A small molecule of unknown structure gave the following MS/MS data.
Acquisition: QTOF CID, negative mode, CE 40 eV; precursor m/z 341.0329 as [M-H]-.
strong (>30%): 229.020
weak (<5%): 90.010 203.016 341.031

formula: C13H9F3N4O2S
groups: thiophene; pyrimidine; trifluoromethyl
smiles: O(CC(F)(F)F)c1cnc(-c2nc3scc(C)c3c(=O)[nH]2)cn1
